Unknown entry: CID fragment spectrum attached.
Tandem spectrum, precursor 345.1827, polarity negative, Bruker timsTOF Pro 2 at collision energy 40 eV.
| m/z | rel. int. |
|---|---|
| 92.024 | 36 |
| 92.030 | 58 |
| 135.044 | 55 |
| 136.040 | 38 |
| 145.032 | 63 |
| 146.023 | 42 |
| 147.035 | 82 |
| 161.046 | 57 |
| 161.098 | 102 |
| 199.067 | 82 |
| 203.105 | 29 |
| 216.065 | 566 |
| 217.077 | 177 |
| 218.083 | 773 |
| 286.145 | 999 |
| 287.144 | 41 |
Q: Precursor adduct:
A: [M-H]-
Q: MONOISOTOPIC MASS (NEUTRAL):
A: 346.1893
Q: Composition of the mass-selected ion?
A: C19H25N2O4-
Q: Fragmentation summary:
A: 286.145 C17H20NO3-, 218.083 C12H12NO3-, 216.065 C12H10NO3-, 161.098 C11H13O-, 136.040 C7H6NO2-, 135.044 C8H7O2-
Q: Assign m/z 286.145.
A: C17H20NO3-
Q: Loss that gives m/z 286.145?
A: C2H5NO
Q: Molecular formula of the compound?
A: C19H26N2O4
Q: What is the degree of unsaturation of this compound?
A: 8
Q: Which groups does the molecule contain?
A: amide, alcohol, benzene ring, piperidine
Q: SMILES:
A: NC(=O)CC1(O)CCCN(C(=O)c2cccc(OC3CCCC3)c2)C1
